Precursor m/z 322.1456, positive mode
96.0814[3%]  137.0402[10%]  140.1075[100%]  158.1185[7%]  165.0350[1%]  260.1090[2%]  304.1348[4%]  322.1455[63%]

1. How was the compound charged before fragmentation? [M+H]+
2. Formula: C17H20FNO4
3. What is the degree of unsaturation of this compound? 8
4. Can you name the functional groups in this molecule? carboxylic acid; amide; benzene ring; piperidine; aryl fluoride
5. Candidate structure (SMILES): O=C(O)CCC1CCCN(C(=O)C2Cc3cc(F)ccc3O2)C1
6. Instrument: Bruker timsTOF Pro 2
7. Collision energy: 20 eV
8. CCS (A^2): 172.2
